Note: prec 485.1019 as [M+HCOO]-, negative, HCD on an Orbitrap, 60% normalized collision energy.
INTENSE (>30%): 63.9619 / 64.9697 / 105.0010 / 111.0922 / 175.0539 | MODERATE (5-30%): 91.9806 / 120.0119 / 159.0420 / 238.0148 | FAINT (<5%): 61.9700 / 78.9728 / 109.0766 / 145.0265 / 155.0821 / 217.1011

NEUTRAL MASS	440.1051
PRECURSOR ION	C18H24F3N2O6S2-
FORMULA	C17H23F3N2O4S2
RDBE	6
GROUPS	sulfonamide; benzene ring; piperidine; trifluoromethyl
SMILES	O=S(=O)(Cc1ccc(C(F)(F)F)cc1)NCC1CCN(S(=O)(=O)C2CC2)CC1
